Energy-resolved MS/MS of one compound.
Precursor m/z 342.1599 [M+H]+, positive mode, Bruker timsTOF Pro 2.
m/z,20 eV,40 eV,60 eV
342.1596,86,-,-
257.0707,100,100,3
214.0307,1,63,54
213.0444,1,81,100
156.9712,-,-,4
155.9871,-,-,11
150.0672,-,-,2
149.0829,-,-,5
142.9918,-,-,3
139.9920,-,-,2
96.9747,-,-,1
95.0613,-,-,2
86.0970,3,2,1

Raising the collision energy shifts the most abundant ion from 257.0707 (C9H13N4O3S+) to 213.0444 (C7H9N4O2S+).
Peak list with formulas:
257.0707 C9H13N4O3S+, 213.0444 C7H9N4O2S+, 155.9871 C4H2N3O2S+
Elemental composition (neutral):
C14H23N5O3S
Annotation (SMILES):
CN1CCN(C(=O)c2cc3n(n2)CCN(C)S3(=O)=O)C(C)(C)C1
